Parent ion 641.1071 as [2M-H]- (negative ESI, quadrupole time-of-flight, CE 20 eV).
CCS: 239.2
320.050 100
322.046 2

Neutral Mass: 321.0568
Formula: C16H13ClFNO3
